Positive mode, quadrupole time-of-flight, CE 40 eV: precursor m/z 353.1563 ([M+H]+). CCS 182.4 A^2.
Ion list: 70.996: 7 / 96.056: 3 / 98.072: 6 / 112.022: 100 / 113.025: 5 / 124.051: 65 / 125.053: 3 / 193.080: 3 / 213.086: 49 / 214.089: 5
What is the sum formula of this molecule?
C15H21FN6OS
Which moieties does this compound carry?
tertiary amine; urea; pyrrolidine; pyrazole; thiazole
Translate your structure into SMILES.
n1c(CN2CC(F)CC2CNC(=O)Nc2ccn(C)n2)csc1C
